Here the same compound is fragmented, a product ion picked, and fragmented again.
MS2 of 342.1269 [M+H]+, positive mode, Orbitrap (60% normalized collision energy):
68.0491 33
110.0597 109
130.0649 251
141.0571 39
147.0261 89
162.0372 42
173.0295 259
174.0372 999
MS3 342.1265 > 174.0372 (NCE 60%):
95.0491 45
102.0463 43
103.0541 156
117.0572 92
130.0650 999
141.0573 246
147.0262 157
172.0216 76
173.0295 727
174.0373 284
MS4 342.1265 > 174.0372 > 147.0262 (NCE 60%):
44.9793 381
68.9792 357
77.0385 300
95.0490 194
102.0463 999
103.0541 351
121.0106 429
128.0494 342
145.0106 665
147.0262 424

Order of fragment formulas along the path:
C18H20N3O2S+ -(C8H12N2O2)-> C10H8NS+ -(CHN)-> C9H7S+
FORMULA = C18H19N3O2S
SMILES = Cc1noc(C)c1CCC(=O)NCc1cccnc1-c1cccs1
